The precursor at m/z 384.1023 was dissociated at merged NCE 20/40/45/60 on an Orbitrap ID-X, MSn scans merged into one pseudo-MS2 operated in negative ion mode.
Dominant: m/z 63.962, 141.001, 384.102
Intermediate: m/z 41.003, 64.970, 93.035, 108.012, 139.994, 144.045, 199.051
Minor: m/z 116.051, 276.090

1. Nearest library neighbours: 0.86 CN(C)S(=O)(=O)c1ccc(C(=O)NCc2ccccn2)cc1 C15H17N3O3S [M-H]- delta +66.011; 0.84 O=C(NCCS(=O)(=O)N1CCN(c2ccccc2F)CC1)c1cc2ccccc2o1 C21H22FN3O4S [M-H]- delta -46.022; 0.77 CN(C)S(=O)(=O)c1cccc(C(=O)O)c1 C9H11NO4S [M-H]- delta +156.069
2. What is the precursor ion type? [M-H]-
3. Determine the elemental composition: C19H19N3O4S
4. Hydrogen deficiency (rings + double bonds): 12
5. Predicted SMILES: CN(C)S(=O)(=O)c1ccc(C(=O)NCc2ccnc(-c3ccco3)c2)cc1
